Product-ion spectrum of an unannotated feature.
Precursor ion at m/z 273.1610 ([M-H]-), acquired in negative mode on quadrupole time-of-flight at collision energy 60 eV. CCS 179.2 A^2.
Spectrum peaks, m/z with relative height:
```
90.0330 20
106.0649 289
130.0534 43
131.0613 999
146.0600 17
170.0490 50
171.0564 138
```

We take [M-H]-, so the intact neutral weighs 273.1610 + 1.0073 = 274.1683 Da.
9 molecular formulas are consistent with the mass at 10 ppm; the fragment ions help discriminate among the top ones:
C16H22N2O2 +0.5 ppm, 79%
C13H23FN2O3 -3.6 ppm, 3%
C11H23ClN6 +3.7 ppm, 12%
C9H19FN8O +6.2 ppm, 13%
C16H22N2O2 explains the most fragment signal, so it is taken as the formula (+0.5 ppm, 7 rings plus double bonds).
Annotated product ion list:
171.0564 C10H7N2O-, loss of C6H14O
131.0613 C8H7N2-, loss of C8H14O2
130.0534 C8H6N2-, loss of C8H15O2
106.0649 C7H8N-, loss of C9H13NO2
Compound: Cc1cccc(NC(=O)CC(C)(C)C2CC2)c1C(N)=O; Formula: C16H22N2O2
